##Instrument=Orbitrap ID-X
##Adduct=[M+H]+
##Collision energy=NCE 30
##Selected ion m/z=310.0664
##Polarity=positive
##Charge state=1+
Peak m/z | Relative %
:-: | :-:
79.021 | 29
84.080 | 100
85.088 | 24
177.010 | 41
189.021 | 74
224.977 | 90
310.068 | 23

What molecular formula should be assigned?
C15H16ClNO2S
Annotation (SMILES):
O=S(=O)(c1ccc(Cl)c2ccccc12)N1CCCCC1
